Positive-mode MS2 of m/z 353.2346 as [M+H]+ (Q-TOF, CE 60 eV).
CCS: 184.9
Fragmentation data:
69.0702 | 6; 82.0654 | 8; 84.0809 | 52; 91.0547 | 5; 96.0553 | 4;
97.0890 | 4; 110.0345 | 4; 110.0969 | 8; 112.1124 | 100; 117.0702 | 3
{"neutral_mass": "352.2263", "precursor_ion": "C21H29N4O+", "formula": "C21H28N4O", "rdbe": "10", "groups": "amide; tertiary amine; benzene ring; piperidine; pyrazole", "smiles": "CCN1CCC(n2nccc2NC(=O)CC2CC2c2ccccc2)CC1", "name": "N-[1-(1-ethylpiperidin-4-yl)-1H-pyrazol-5-yl]-2-[(1S,2R)-2-phenylcyclopropyl]acetamide"}
